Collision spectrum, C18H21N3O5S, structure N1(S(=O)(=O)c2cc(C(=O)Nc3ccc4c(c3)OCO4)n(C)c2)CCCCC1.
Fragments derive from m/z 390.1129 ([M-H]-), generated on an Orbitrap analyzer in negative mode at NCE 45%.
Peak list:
  Masse 227.0851, Int. 999
  Masse 148.0430, Int. 277
  Masse 134.0241, Int. 251
  Masse 144.0118, Int. 150
  Masse 143.0039, Int. 122
  Masse 141.9961, Int. 84
  Masse 132.0084, Int. 73
  Masse 361.1096, Int. 64
  Masse 63.9619, Int. 63
  Masse 64.9697, Int. 50
  Masse 390.1125, Int. 42
  Masse 271.0753, Int. 34
  Masse 362.1174, Int. 33
  Masse 162.0189, Int. 23
  Masse 94.0293, Int. 21
